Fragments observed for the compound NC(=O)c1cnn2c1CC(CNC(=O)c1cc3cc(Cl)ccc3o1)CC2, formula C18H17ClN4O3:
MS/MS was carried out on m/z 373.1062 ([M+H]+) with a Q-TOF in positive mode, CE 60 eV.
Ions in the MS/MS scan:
106.0661   27 C7H8N+, 118.0532   14 C7H6N2+, 123.0004   21 C7H4Cl+, 133.0766   12 C8H9N2+, 161.0720   100, 178.9905   43 C9H4ClO2+, 247.0724   25, 275.0705   29, 302.0931   54 C18H12N3O2+, 310.0390   43 C16H9ClN3O2+, 338.0690   12 C18H13ClN3O2+
